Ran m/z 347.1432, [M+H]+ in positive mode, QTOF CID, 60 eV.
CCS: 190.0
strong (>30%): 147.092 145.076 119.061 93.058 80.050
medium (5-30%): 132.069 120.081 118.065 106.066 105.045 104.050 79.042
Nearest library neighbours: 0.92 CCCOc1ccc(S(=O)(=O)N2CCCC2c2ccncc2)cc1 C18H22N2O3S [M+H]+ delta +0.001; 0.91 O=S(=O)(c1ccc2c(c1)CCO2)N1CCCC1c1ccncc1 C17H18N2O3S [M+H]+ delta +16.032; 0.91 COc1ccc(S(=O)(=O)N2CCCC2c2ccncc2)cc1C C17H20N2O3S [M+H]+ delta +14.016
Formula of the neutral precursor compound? C18H22N2O3S
Assign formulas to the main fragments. 147.092 C9H11N2+, 145.076 C9H9N2+, 132.069 C8H8N2+, 120.081 C8H10N+, 119.061 C7H7N2+, 93.058 C6H7N+, 80.050 C5H6N+, 79.042 C5H5N+
Moieties: sulfonamide, benzene ring, pyridine, pyrrolidine
Best-matching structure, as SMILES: CCOc1ccc(S(=O)(=O)N2CCCC2c2ccncc2)cc1C
Best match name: 4-[1-(4-ethoxy-3-methylbenzenesulfonyl)pyrrolidin-2-yl]pyridine
